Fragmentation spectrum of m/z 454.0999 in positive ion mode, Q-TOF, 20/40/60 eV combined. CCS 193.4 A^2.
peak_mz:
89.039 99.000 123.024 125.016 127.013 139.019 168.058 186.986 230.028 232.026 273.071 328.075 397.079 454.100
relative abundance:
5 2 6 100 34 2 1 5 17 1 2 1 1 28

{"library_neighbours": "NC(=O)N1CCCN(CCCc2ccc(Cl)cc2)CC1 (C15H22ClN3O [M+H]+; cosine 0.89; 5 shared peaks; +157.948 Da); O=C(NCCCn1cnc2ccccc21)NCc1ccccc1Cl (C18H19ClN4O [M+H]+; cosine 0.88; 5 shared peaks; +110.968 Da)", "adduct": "[M+H]+", "formula": "C20H21ClFN3O4S", "fragments": "230.028 C9H9FNO3S+, 125.016 C7H6Cl+, 123.024 C7H4FO+", "diagnostic_ions": "125.016 = chlorobenzyl", "smiles": "CCNS(=O)(=O)c1ccc(F)c(C(=O)N2CCN(Cc3cccc(Cl)c3)C(=O)C2)c1"}
